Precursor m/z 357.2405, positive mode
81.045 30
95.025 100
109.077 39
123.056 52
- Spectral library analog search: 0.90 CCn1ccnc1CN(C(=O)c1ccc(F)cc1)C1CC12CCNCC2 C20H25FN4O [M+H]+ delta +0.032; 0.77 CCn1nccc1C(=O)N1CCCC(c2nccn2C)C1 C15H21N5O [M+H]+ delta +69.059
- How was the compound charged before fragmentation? [M+H]+
- What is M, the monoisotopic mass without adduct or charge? 356.2325
- Top-ranked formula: C19H28N6O
- Write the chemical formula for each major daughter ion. 123.056 C6H7N2O+; 109.077 C6H9N2+; 95.025 C4H3N2O+; 81.045 C4H5N2+
- SMILES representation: CCn1cc(C(=O)N(Cc2nccn2CC)C2CC23CCNCC3)cn1
- Name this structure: N-{6-azaspiro[2.5]octan-1-yl}-1-ethyl-N-[(1-ethyl-1H-imidazol-2-yl)methyl]-1H-pyrazole-4-carboxamide
- Instrument: Bruker timsTOF Pro 2
- Energy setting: 60 eV
- CCS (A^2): 188.7
